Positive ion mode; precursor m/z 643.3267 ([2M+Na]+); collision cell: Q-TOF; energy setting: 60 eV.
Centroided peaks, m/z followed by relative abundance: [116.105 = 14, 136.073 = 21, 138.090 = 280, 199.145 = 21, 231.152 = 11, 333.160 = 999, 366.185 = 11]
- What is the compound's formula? C16H23FN2O3
- Major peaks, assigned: 138.090 C6H13NNaO+
- Annotated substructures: alcohol, urea, benzene ring, pyrrolidine, aryl fluoride
- Any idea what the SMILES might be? CC(COc1ccc(F)cc1)NC(=O)N1CCC(C)C1CO
